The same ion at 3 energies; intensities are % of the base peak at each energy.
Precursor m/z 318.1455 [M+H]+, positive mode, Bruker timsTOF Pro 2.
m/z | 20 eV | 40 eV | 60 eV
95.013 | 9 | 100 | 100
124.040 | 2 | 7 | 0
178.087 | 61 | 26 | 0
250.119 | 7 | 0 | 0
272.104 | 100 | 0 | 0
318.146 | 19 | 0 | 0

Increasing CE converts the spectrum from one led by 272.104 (C14H14N3O3+) to one led by 95.013 (C5H3O2+).
Major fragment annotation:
272.104 C14H14N3O3+, 178.087 C10H12NO2+, 95.013 C5H3O2+
What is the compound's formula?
C16H19N3O4
Proposed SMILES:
CCOC(=O)c1cnn(C2CCCN(C(=O)c3ccco3)C2)c1
